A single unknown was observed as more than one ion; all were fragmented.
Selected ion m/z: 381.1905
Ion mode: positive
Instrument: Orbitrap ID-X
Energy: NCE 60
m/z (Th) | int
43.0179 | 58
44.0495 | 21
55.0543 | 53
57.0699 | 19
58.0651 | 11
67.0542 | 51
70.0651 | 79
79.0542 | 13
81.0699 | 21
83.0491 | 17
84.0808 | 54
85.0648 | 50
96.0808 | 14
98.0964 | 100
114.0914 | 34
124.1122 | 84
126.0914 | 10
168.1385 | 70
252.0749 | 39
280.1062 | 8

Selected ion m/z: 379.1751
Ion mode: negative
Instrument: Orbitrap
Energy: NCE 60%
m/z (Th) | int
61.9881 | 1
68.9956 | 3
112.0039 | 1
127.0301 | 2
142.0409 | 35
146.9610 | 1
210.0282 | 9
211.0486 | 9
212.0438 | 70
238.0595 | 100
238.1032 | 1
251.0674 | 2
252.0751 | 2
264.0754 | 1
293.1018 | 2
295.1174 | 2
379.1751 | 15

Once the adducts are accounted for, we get 380.1832 from 381.1905 as [M+H]+; 380.1824 from 379.1751 as [M-H]-.
Composition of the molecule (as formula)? C19H23F3N4O
Which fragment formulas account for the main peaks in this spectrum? from the [M-H]- precursor, 238.0595 C11H7F3N3-; 212.0438 C9H5F3N3-; 211.0486 C10H6F3N2-; 210.0282 C9H3F3N3-; 142.0409 C8H4N3-
SMILES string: C1COC(CN2CCC(Nc3nc(C(F)(F)F)nc4ccccc34)CC2)C1
